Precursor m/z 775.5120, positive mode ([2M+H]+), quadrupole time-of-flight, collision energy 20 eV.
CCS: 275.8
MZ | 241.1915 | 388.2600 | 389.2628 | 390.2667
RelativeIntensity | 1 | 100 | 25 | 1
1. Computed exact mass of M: 387.2522
2. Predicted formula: C22H33N3O3
3. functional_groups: amide, piperidine
4. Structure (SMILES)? CC(C)C(=O)NC1CCOC2(CCN(C(=O)c3cc4c([nH]3)CCCC4)CC2)C1
